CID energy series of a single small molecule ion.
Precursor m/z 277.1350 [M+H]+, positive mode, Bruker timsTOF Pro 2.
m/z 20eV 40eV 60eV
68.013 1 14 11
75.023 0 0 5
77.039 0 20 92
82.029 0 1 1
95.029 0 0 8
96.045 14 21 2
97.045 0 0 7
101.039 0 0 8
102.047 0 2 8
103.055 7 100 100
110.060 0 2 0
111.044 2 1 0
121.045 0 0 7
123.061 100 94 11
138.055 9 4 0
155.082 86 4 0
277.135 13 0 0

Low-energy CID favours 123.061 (C8H8F+), whereas high-energy CID favours 103.055 (C8H7+).
Fragmentation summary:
155.082 C7H11N2O2+; 123.061 C8H8F+; 103.055 C8H7+; 96.045 C5H6NO+; 77.039 C6H5+; 68.013 C3H2NO+
Give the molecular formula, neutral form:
C15H17FN2O2
Structure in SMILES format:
CCc1noc(C)c1C(=O)NC(C)c1cccc(F)c1
